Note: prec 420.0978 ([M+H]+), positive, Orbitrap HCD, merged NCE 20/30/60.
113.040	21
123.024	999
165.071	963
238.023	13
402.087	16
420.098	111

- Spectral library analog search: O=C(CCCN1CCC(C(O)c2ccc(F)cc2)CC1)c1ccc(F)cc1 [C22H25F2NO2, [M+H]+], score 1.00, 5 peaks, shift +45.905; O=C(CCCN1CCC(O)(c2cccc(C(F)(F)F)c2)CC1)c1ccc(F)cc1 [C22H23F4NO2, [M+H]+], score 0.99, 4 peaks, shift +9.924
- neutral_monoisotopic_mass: 419.0896
- Best-fit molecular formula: C21H23BrFNO2
- Major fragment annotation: 165.071 C10H10FO+, 123.024 C7H4FO+
- Give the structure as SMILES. O=C(CCCN1CCC(O)(c2ccc(Br)cc2)CC1)c1ccc(F)cc1
- Identify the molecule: bromperidol
